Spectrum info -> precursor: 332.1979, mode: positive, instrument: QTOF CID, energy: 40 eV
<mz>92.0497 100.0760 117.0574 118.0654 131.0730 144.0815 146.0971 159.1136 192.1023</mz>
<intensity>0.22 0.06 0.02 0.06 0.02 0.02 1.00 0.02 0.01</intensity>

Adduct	[M+H]+
Formula	C18H25N3O3
Name	N-({4-[1-(pyridin-3-yl)cyclopentanecarbonyl]morpholin-2-yl}methyl)acetamide
Smiles	CC(=O)NCC1CN(C(=O)C2(c3cccnc3)CCCC2)CCO1
